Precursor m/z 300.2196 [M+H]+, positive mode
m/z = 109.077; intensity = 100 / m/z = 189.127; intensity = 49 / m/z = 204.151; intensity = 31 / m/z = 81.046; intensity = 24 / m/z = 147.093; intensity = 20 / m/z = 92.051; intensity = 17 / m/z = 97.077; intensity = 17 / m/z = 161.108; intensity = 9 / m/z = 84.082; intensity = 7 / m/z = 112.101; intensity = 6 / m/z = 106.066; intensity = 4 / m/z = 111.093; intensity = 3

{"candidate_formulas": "C16H30ClN3 (-1.7 ppm), C11H27F2N5O2 (-3.2 ppm), C17H25N5 (+4.4 ppm), C14H29N5S (-6.8 ppm), C16H29NO4 (+8.9 ppm); 6 CHNOPSFCl formulas within 10 ppm", "formula": "C17H25N5", "fragments": "204.151 C12H18N3+; 189.127 C11H15N3+; 147.093 C9H11N2+; 109.077 C6H9N2+; 81.046 C4H5N2+", "smiles": "n1cccc(CN2CCN(Cc3nccn3CC)C(C)C2)c1", "name": "1-[(1-ethyl-1H-imidazol-2-yl)methyl]-2-methyl-4-[(pyridin-3-yl)methyl]piperazine", "instrument": "Bruker timsTOF Pro 2", "collision_energy": "40 eV"}
